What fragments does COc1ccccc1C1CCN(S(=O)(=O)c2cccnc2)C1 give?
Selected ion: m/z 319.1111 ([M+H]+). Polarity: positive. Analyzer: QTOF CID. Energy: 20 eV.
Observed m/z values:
MZ:
144.0120,161.0968,171.0232,176.1079,211.0543,319.1119
Relative:
6,9,5,100,12,69
annotation:
C5H6NO2S+,C11H13O+,-,C11H14NO+,C9H11N2O2S+,C16H19N2O3S+
CCS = 167.2
